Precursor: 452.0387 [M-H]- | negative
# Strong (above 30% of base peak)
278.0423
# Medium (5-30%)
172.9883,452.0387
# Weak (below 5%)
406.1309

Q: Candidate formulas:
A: C14H21ClN5O4PS2 (-0.3 ppm), C18H13F6NO4S (-2.1 ppm), C15H15Cl2F6N3O2 (+3.1 ppm); 175 CHNOPSFCl formulas within 5 ppm
Q: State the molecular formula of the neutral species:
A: C18H13F6NO4S
Q: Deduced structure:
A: C(CCC(F)(F)F)S(=O)(=O)Oc1cccc(Oc2cccc(C(F)(F)F)c2C#N)c1
Q: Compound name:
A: BAY 59-3074
Q: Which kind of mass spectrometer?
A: Orbitrap ID-X
Q: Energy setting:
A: NCE 20%
